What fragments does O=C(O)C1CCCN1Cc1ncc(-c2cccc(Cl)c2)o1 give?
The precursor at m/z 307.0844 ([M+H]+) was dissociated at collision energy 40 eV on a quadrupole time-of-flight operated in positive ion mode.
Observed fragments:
#mass/charge;intensity (%)
137.0158;100
100.0761;25
128.0713;21
192.0216;18
102.0468;6
138.9956;4
70.0657;3
101.0390;2
CCS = 174.0
